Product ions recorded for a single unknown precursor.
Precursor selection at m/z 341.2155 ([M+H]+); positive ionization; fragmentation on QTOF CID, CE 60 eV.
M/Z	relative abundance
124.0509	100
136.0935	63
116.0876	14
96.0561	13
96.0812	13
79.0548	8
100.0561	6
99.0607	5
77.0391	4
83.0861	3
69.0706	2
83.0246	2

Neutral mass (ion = [M+H]+): 341.2155 - 1.0073 = 340.2082 Da.
Even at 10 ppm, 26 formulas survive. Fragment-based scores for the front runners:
C12H24N10O2 -0.4 ppm, 62%
C17H26F2N4O +2.2 ppm, 100%
C10H23F3N10 +6.8 ppm, 55%
C16H28N4O4 -8.3 ppm, 62%
Alternative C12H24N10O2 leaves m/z 116.0876 unexplained; C17H26F2N4O annotates it as C6H11FN+.
C17H26F2N4O accounts for the largest share of fragment intensity and is selected (+2.2 ppm, RDBE 6).
Diagnostic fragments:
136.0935 C6H12F2N+, loss of C11H15N3O
124.0509 C5H6N3O+, loss of C12H21F2N
116.0876 C6H11FN+, loss of C11H16FN3O
100.0561 C5H7FN+, loss of C12H20FN3O
99.0607 C6H8F+, loss of C11H19FN4O
96.0812 C6H10N+, loss of C11H17F2N3O
96.0561 C4H6N3+, loss of C13H21F2NO
79.0548 C6H7+, loss of C11H20F2N4O
Fragment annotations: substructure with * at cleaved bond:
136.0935 *N1CCC(C(F)F)CC1
124.0509 *C(=O)Nc1cc(C)n(*)n1
96.0561 *Nc1cc(C)n(*)n1
Annotation: Cc1cc(NC(=O)N2CCC(C(F)F)CC2)nn1C1CCCCC1, C17H26F2N4O
